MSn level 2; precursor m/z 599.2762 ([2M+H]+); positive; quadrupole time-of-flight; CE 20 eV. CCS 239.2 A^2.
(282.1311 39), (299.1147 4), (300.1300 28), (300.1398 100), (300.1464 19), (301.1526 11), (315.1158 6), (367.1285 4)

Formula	C15H19F2NO3
